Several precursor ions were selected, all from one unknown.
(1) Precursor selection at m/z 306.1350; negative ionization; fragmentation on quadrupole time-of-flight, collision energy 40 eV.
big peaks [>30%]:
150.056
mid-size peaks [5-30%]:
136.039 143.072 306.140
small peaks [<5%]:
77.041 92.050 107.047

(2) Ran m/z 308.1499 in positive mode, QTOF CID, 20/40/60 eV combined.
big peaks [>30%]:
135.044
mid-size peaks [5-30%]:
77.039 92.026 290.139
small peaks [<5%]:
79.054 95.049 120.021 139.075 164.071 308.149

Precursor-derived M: 307.1423 from 306.1350 as [M-H]-, 307.1426 from 308.1499 as [M+H]+.
1. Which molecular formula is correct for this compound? C16H21NO5
2. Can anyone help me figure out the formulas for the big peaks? from the [M-H]- precursor, 150.056 C8H8NO2-, 143.072 C7H11O3-, 136.039 C7H6NO2-, 77.041 C6H5-
3. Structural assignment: O=C(NCC(C(=O)O)C1CCOCC1)c1ccccc1OC
